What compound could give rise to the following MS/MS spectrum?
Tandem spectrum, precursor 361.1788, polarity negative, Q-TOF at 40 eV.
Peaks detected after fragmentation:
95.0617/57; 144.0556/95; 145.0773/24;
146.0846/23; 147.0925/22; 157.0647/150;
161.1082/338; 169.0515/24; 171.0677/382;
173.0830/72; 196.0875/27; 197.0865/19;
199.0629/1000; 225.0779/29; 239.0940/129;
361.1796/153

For [M-H]- the neutral molecule weighs 361.1788 + 1.0073 = 362.1861.
Candidates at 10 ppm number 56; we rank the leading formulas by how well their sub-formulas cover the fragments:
C20H22N6O +1.6 ppm, 100%
C17H23FN6O2 -1.6 ppm, 100%
C18H27N4O2P -3.0 ppm, 100%
C19H26N2O5 +5.3 ppm, 100%
No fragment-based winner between C20H22N6O and C19H26N2O5; C20H22N6O is assigned (+1.6 ppm, RDBE 13).
Annotated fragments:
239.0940 C13H11N4O-, loss of C7H10N2
199.0629 C10H7N4O-, loss of C10H14N2
171.0677 C9H7N4-, loss of C11H14N2O
161.1082 C10H13N2-, loss of C10H8N4O
144.0556 C8H6N3-, loss of C12H15N3O
Proposed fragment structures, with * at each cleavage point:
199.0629 *C(=O)NCc1cccc(-c2nnc[nH]2)c1
171.0677 *NCc1cccc(-c2nnc[nH]2)c1
161.1082 *C1C2CCC1(c1ccnn1C)C2
144.0556 *c1cccc(-c2nnc[nH]2)c1
So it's Cn1nccc1C12CCC(C1)C2C(=O)NCc1cccc(-c2nnc[nH]2)c1, which fits C20H22N6O.
